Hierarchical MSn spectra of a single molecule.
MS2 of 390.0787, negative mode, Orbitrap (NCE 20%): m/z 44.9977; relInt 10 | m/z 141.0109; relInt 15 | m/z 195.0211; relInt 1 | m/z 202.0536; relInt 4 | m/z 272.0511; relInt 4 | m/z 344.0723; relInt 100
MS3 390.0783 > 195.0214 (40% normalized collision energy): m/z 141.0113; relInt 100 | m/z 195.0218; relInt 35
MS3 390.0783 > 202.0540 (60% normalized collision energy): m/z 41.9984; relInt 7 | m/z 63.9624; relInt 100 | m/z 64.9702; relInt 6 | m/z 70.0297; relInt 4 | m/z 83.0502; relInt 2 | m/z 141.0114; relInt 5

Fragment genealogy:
C16H21ClNO6S- -(C6H13NO4S)-> C10H8ClO2-
C16H21ClNO6S- -(C8H9ClO3)-> C8H12NO3S-
Ion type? [M+HCOO]-. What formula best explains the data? C15H20ClNO4S. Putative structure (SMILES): Cc1ccc(Cl)c(OC(C)C(=O)NC2CCS(=O)(=O)CC2)c1.
